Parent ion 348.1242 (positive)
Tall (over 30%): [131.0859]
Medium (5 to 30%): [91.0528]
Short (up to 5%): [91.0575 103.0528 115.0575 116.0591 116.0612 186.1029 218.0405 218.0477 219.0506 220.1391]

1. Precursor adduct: [M+Na]+
2. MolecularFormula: C16H23NO4S
3. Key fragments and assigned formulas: 131.0859 C10H11+
4. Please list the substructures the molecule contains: ester; methoxy; sulfonamide; benzene ring
5. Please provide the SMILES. COC(=O)C(C)(C)CS(=O)(=O)NC1CCCc2ccccc21
6. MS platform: Bruker timsTOF Pro 2
7. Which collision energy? 40 eV
8. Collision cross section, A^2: 177.6
